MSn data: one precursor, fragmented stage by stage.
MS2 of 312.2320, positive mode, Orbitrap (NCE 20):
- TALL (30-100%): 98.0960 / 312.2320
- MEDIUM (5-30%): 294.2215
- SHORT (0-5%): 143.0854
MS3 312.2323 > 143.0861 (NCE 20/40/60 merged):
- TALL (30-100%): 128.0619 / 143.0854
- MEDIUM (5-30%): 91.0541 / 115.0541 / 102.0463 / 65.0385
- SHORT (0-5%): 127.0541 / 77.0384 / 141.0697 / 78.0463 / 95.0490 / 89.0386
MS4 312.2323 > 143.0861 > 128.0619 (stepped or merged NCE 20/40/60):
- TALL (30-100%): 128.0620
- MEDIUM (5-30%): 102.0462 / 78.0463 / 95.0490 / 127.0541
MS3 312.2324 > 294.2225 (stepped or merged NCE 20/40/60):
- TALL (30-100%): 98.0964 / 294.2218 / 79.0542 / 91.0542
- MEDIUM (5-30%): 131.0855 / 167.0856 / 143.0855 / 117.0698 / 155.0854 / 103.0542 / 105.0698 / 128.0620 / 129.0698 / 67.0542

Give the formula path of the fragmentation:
C21H30NO+ -(C10H19NO)-> C11H11+ -(CH3)-> C10H8+
C21H30NO+ -(H2O)-> C21H28N+
1. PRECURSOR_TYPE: [M+H]+
2. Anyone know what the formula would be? C21H29NO
3. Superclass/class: Organic nitrogen compounds > Organonitrogen compounds > Amines
4. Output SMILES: OC(CCN1CCCCC1)(c1ccccc1)C1CC2C=CC1C2
5. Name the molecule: biperiden
